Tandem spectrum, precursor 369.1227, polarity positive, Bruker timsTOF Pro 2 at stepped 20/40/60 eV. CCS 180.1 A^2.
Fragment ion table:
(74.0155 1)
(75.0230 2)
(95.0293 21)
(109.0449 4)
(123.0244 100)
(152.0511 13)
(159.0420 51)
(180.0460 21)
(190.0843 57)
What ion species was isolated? [M+H]+. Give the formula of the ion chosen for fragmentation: C18H17F4N2O2+. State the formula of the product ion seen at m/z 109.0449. C7H6F+. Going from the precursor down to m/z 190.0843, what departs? C9H6FNO2. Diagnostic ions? 109.0449 = fluorobenzyl. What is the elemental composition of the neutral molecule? C18H16F4N2O2. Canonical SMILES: CN(Cc1ccc(C(F)(F)F)cc1)C(=O)CNC(=O)c1ccc(F)cc1.
